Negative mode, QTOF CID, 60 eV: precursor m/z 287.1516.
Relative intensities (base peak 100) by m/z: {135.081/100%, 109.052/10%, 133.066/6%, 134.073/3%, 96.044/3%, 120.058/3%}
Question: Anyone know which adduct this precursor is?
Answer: [M-H]-
Question: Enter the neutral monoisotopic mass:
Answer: 288.1586
Question: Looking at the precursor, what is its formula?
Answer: C15H19N4O2-
Question: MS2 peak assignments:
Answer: 135.081 C9H11O-, 133.066 C9H9O-, 109.052 C4H5N4-
Question: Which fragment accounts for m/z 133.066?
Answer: C9H9O-
Question: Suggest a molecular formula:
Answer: C15H20N4O2
Question: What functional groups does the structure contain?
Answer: amide, benzene ring
Question: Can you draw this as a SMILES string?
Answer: c1(C)cc(C)cc(C)c1OCC(=O)Nc1nc(C)nn1C
